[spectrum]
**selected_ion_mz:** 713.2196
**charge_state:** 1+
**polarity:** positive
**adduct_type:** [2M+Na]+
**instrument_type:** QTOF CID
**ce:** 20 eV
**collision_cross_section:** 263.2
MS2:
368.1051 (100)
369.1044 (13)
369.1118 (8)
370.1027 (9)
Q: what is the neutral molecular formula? C17H19N3O3S.
